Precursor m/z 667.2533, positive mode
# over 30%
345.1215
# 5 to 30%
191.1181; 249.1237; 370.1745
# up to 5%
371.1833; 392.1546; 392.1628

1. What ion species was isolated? [2M+Na]+
2. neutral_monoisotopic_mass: 322.1317
3. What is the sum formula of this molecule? C19H18N2O3
4. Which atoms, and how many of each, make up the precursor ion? C38H36N4NaO6+
5. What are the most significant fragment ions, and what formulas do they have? 345.1215 C19H18N2NaO3+
6. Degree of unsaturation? 12
7. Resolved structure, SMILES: N#Cc1ccccc1-c1ccccc1C(=O)NCC1COCCO1
8. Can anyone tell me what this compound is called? 2'-cyano-N-[(1,4-dioxan-2-yl)methyl]-[1,1'-biphenyl]-2-carboxamide
9. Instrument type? Bruker timsTOF Pro 2
10. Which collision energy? 40 eV
11. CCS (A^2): 256.5
